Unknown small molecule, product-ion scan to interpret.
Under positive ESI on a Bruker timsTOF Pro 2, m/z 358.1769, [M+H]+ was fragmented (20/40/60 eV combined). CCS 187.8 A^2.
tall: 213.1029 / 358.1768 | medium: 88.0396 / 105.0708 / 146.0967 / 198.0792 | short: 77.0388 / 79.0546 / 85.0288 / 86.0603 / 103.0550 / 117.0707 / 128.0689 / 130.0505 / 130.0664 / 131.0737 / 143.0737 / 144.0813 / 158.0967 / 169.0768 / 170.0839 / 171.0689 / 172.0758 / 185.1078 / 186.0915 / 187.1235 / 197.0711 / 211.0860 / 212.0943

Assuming [M+H]+, subtracting the adduct gives 358.1769 - 1.0073 = 357.1696 Da for the neutral.
Got 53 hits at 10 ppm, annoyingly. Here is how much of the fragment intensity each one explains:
C20H19N7 -1.6 ppm, 94%
C19H23N3O4 +2.1 ppm, 99%
C17H20FN7O -4.8 ppm, 94%
C12H20FN9O3 +6.5 ppm, 98%
The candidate C19H23N3O4 wins on explained fragment intensity; error +2.1 ppm, RDBE 10.
Annotated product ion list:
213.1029 C13H13N2O+, loss of C6H11NO3
198.0792 C12H10N2O+, loss of C7H14NO3
187.1235 C12H15N2+, loss of C7H9NO4
170.0839 C11H10N2+, loss of C8H14NO4
105.0708 C8H9+, loss of C11H15N3O4
88.0396 C3H6NO2+, loss of C16H18N2O2
85.0288 C4H5O2+, loss of C15H19N3O2
Explained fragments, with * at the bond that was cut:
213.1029 *C(=O)c1cnn(-c2cc(C)ccc2C)c1C
187.1235 *c1cnn(-c2cc(C)ccc2C)c1C
105.0708 *c1cc(C)ccc1C
85.0288 *CC(*)CC(=O)O
The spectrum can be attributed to 2-{4-[1-(2,5-dimethylphenyl)-5-methyl-1H-pyrazole-4-carbonyl]morpholin-2-yl}acetic acid, C19H23N3O4, O=C(O)CC1CN(C(=O)c2cnn(-c3cc(C)ccc3C)c2C)CCO1.
